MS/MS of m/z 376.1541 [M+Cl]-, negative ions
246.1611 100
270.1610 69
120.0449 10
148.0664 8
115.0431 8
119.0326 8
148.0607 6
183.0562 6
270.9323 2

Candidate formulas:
C18H23N5O2 (-1.4 ppm), C10H25ClFN9O (-2.2 ppm), C13H23F4N5O (+2.4 ppm), C13H26F3N5S (-4.1 ppm); 30 CHNOPSFCl formulas within 10 ppm
Neutral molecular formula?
C18H23N5O2
Identify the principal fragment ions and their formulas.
246.1611 C14H20N3O-; 120.0449 C7H6NO-; 115.0431 C8H5N-
Predicted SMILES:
CN(C(=O)c1ccc(NC(=O)c2cc[nH]n2)cc1)C1CCCN(C)C1
Instrument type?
Bruker timsTOF Pro 2
Collision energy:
60 eV
Collision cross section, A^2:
200.9
